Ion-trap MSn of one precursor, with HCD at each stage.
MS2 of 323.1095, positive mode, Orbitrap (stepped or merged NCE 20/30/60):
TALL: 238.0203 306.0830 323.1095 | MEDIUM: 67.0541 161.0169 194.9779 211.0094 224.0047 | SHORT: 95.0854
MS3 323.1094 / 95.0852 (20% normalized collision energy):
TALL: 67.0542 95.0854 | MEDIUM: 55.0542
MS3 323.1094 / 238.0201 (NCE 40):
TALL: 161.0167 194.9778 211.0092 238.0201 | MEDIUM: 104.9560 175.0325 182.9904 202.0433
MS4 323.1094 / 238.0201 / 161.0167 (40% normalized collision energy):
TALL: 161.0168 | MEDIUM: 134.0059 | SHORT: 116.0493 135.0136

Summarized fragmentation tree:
C15H20ClN4S+, minus C8H9ClN4S gives C7H11+
C15H20ClN4S+, minus C5H11N gives C10H9ClN3S+, minus C2H4ClN gives C8H5N2S+
Ionized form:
[M+H]+
Proposed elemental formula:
C15H19ClN4S
Can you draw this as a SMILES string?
CC(N)C1CCCN(c2ccc(-c3ccc(Cl)s3)nn2)C1
